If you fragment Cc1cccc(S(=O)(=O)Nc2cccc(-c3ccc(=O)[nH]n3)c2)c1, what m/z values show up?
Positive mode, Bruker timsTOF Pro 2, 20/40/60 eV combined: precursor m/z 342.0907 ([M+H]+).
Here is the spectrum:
high, above 30% of base peak: 160.064, 187.075, 342.091 [C17H16N3O3S+] | mid, 5-30%: 105.058, 130.066, 131.063, 186.067 [C10H8N3O+] | low, below 5%: 103.055, 133.059, 134.048, 159.057, 172.051
Ion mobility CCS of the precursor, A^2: 183.8
